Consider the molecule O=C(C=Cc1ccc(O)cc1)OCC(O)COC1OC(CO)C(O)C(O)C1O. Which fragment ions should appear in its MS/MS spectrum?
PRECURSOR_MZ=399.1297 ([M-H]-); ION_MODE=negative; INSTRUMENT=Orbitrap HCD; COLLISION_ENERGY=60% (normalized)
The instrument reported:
#m/e, rel_int, ion
59.0132, 8, C2H3O2-
71.0132, 5, C3H3O2-
85.0288, 3, C4H5O2-
101.0237, 4, C4H5O3-
117.0339, 12, C8H5O-
119.0495, 100, C8H7O-
145.0286, 52, C9H5O2-
163.0392, 27, C9H7O3-
